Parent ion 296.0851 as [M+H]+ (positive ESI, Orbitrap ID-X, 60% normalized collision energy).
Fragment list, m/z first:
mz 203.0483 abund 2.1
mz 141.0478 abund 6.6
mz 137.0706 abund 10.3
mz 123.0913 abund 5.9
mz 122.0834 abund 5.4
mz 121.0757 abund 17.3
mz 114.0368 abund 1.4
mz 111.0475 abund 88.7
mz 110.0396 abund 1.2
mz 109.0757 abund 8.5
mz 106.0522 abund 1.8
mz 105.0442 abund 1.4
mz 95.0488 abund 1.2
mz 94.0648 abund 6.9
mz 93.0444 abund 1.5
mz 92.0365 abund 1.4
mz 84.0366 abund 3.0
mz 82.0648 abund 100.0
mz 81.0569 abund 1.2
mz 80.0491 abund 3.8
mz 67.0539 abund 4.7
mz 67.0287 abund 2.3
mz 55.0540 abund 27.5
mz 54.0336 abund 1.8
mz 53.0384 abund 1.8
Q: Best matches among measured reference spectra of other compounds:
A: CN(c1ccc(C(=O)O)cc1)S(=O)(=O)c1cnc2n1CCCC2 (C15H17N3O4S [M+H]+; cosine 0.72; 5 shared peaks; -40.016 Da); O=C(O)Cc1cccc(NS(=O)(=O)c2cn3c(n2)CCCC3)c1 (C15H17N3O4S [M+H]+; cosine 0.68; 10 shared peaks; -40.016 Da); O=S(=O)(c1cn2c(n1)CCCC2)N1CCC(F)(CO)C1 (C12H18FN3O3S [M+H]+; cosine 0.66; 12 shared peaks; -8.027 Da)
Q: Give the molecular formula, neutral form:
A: C13H14FN3O2S
Q: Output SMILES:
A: O=S(=O)(Nc1ccc(F)cc1)c1cn2c(n1)CCCC2
